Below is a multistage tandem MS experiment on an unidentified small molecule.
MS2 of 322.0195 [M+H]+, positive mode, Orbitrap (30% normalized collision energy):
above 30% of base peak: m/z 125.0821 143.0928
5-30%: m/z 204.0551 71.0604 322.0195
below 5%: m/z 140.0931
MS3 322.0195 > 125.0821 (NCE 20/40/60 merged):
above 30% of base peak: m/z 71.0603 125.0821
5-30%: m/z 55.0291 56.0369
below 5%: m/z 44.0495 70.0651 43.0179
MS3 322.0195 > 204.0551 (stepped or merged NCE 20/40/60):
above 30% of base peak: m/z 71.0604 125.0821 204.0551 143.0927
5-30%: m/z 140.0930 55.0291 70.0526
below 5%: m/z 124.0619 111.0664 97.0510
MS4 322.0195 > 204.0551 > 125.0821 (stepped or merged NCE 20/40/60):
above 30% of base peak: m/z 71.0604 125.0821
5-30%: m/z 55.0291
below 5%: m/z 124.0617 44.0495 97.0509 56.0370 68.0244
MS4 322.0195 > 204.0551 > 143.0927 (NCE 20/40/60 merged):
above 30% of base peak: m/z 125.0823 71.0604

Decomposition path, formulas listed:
C9H13ClN5O2S2+ -(C4H4ClNO2S2)-> C5H9N4+
C9H13ClN5O2S2+ -(C4H3ClS)-> C5H10N5O2S+ -(HNO2S)-> C5H9N4+
1. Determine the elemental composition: C9H12ClN5O2S2
2. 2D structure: CN(C)c1n[nH]c(CNS(=O)(=O)c2sccc2Cl)n1
